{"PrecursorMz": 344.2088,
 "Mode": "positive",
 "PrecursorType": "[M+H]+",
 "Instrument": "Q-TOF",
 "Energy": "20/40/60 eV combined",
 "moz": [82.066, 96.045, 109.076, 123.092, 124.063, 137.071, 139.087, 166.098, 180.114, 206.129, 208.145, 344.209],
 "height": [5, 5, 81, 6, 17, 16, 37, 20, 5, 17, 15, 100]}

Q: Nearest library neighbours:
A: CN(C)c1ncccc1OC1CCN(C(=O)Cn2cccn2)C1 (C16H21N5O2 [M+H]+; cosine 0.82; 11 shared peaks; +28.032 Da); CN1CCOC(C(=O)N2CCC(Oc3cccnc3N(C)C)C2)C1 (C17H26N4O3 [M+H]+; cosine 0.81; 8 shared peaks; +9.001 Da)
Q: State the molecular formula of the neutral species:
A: C18H25N5O2
Q: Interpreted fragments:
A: 206.129 C11H16N3O+; 166.098 C8H12N3O+; 139.087 C7H11N2O+; 137.071 C7H9N2O+; 109.076 C6H9N2+
Q: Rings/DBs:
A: 9
Q: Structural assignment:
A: Cc1cc(C)n(CC(=O)N2CCC(Oc3cccnc3N(C)C)C2)n1
